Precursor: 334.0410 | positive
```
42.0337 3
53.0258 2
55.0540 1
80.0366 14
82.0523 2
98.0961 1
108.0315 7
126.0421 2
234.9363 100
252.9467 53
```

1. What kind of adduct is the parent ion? [M+H]+
2. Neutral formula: C11H16IN3O
3. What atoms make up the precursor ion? C11H17IN3O+
4. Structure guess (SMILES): CC1CCCCN1C(=O)c1nn(C)cc1I
5. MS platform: Orbitrap ID-X
6. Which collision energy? NCE 60%
